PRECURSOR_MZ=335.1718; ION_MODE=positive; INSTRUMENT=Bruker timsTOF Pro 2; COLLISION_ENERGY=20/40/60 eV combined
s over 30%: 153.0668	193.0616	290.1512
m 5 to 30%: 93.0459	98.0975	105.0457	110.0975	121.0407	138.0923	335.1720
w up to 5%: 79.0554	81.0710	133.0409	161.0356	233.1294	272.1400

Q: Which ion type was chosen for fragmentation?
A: [M+H]+
Q: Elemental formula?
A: C16H22N4O4
Q: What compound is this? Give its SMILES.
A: COC(=O)c1cccc(NC(=O)CNC2(C(N)=O)CCCCC2)n1
